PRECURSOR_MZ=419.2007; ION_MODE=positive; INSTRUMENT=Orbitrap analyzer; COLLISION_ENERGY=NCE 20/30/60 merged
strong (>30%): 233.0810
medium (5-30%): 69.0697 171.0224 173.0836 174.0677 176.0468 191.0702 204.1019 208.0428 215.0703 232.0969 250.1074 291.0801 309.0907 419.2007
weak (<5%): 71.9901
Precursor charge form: [M+H]+. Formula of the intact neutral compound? C22H30N2O4S. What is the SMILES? COc1ccc(OC)cc1C1NC(=S)NC(C)=C1C(=O)OC1CCC(C)C(C)C1.
